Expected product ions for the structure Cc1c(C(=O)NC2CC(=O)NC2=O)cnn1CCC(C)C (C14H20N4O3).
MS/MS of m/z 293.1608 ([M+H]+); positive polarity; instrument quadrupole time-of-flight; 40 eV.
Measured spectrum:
83.060, 0.07
98.025, 0.03
109.041, 1.00
153.138, 0.03
179.118, 0.16
223.082, 0.02
